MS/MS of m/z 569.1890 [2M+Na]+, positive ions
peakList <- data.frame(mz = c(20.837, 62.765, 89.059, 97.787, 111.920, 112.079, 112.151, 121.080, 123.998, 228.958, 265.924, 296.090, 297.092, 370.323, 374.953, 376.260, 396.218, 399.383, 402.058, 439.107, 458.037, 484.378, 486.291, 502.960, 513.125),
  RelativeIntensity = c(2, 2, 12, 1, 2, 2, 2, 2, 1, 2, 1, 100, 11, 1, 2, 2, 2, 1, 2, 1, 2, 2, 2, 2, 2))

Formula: C15H15NO4
Precursor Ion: C30H30N2NaO8+
Fragments: 296.090 C15H15NNaO4+
Smiles: O=C(NCC1(O)CCC1)c1cc(=O)c2ccccc2o1
Name: N-[(1-hydroxycyclobutyl)methyl]-4-oxo-4H-chromene-2-carboxamide
Instrument: Bruker timsTOF Pro 2
Collision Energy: 40 eV
Ccs: 218.0
